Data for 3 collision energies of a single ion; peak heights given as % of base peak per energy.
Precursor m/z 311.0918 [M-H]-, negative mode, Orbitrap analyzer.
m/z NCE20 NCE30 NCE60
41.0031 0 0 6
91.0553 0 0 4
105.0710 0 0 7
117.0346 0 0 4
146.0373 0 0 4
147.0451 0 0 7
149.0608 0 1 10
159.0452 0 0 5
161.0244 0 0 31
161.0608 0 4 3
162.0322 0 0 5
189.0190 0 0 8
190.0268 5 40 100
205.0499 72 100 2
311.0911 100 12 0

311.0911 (C18H15O5-) is most intense at low collision energy but is overtaken by 190.0268 (C10H6O4-) at high collision energy.
Q: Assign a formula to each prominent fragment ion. 205.0499 C11H9O4-; 190.0268 C10H6O4-; 161.0244 C9H5O3-. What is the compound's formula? C18H16O5. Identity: Puerol B. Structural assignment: COc1ccc(C2=CC(=O)OC2Cc2ccc(O)cc2)c(O)c1.
